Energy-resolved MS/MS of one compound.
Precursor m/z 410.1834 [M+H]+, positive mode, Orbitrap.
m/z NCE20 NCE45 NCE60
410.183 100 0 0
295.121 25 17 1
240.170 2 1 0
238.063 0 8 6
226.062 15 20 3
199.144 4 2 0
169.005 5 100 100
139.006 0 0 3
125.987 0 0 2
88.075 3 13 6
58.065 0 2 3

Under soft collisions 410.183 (C20H29ClN3O4+) leads; under hard collisions 169.005 (C8H6ClO2+) leads.
- Determine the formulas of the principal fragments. 295.121 C15H20ClN2O2+; 226.062 C11H13ClNO2+; 169.005 C8H6ClO2+; 88.075 C4H10NO+
- Chemical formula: C20H28ClN3O4
- Which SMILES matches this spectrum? COCCN1CCC(N2CCCN(C(=O)c3cc(Cl)ccc3OC)CC2)C1=O
- Proposed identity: 3-[4-(5-CHLORO-2-METHOXYBENZOYL)-1,4-DIAZEPAN-1-YL]-1-(2-METHOXYETHYL)PYRROLIDIN-2-ONE
